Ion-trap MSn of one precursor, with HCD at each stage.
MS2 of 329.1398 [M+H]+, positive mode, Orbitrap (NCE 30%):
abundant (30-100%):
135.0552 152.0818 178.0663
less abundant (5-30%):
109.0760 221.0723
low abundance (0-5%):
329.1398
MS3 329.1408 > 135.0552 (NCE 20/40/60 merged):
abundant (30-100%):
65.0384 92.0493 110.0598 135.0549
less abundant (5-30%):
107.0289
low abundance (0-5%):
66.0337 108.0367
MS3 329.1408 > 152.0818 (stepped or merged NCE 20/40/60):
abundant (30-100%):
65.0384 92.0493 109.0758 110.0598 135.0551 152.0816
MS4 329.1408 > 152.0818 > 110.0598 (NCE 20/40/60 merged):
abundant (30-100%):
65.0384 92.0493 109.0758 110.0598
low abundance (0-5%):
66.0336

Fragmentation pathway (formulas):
C17H18FN4O2+ -(C10H11FN2O)-> C7H7N2O+
C17H18FN4O2+ -(C10H8FNO)-> C7H10N3O+ -(CH2N2)-> C6H8NO+
{"formula": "C17H17FN4O2", "smiles": "Cc1cccnc1NC(=O)NC1CC(=O)N(c2cccc(F)c2)C1"}
